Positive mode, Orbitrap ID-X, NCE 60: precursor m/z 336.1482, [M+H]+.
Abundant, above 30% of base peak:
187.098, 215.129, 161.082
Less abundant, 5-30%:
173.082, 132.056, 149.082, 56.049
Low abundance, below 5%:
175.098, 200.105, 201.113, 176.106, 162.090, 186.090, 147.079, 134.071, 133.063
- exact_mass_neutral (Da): 335.1416
- Formula, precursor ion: C15H22N5O2S+
- Any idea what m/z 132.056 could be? C7H6N3+
- What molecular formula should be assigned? C15H21N5O2S
- Groups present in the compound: aniline nitrogen, sulfonamide, piperidine, pyrimidine
- Structure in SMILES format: n1cnc(N2CCCC(NS(=O)(=O)C3CC3)C2)c2ccn(C)c12
- Chemical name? N-(1-{7-methyl-7H-pyrrolo[2,3-d]pyrimidin-4-yl}piperidin-3-yl)cyclopropanesulfonamide
